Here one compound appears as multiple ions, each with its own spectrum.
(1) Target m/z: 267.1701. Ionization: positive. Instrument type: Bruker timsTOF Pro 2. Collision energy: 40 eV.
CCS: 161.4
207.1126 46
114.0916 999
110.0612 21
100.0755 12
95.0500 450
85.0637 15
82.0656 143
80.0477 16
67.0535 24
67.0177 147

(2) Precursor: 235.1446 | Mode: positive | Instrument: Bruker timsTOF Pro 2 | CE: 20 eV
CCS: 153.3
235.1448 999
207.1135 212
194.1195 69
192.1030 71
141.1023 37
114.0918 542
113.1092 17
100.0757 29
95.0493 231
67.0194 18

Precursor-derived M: 266.1628 from 267.1701 as [M+H]+, 266.1635 from 235.1446 as [M+H-CH3OH]+.
{"formula": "C14H22N2O3", "fragments": "from the [M+H]+ precursor, 207.1126 C11H15N2O2+, 114.0916 C6H12NO+, 95.0500 C6H7O+, 82.0656 C5H8N+, 67.0177 C4H3O+", "smiles": "CNC(=O)C1(COC)CCCN1C(=O)C=C1CCC1"}
